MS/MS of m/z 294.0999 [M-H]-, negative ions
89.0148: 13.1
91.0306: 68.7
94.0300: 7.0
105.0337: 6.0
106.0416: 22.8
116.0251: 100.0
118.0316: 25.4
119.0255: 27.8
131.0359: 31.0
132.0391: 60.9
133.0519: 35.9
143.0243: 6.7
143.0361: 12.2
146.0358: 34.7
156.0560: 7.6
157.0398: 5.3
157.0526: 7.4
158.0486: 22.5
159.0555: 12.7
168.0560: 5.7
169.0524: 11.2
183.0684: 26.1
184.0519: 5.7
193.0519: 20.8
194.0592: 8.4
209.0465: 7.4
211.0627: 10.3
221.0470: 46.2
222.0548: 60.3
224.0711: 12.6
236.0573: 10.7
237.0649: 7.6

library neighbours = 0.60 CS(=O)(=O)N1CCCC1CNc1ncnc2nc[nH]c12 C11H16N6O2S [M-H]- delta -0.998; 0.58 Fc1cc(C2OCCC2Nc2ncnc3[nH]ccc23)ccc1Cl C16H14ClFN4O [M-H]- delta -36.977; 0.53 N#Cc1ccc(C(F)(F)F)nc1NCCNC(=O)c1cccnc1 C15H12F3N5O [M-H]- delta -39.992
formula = C15H13N5O2
fragments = 221.0470 C12H5N4O-, 193.0519 C11H5N4-, 133.0519 C6H5N4-, 131.0359 C6H3N4-, 119.0255 C6H3N2O-, 118.0316 C7H4NO-, 116.0251 C6H2N3-, 91.0306 C5H3N2-
smiles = O=C1Nc2cc(Nc3ncnc4[nH]ccc34)ccc2OC1C
instrument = Bruker timsTOF Pro 2
collision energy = 60 eV
ccs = 172.6
